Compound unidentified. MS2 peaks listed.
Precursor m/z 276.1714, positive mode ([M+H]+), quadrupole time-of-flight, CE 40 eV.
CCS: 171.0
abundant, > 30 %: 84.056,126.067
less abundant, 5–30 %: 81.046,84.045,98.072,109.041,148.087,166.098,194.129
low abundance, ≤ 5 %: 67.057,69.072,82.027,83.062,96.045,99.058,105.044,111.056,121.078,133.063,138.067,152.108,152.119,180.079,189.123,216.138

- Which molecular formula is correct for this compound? C15H21N3O2
- Top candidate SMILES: O=C1CC(c2noc(C3CCC3)n2)CN1CC1CCC1
